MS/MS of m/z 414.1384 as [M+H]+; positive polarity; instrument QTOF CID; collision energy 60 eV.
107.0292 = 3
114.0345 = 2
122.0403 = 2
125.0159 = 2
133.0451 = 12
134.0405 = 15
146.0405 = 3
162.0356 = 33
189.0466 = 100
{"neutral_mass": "413.1306", "candidate_formulas": "C22H21ClFN3O2 (+1.2 ppm), C20H20FN5O2S (-2.5 ppm), C14H20ClN9O4 (-3.8 ppm), C15H23F3N3O5P (-3.9 ppm), C13H22F2N5O6P (+8.6 ppm); 172 CHNOPSFCl formulas within 10 ppm", "formula": "C22H21ClFN3O2", "groups": "amide; benzene ring; pyrazole; aryl fluoride; aryl chloride", "smiles": "c1(Cl)cccc(C2(CNC(=O)c3c[nH]nc3-c3ccccc3F)CCOCC2)c1"}
